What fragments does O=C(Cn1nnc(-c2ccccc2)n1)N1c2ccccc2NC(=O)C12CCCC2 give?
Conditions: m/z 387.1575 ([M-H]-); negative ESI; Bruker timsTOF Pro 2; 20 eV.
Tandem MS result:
m/z (Th);Relative intensity;Ion
185.0470;100;C9H5N4O-
387.1580;67;C21H19N6O2-
201.1033;20;C12H13N2O-
289.1355;14;
193.0779;10;
331.1464;8;
183.0932;8;C12H11N2-
359.1513;5;C21H19N4O2-
CCS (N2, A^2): 197.7
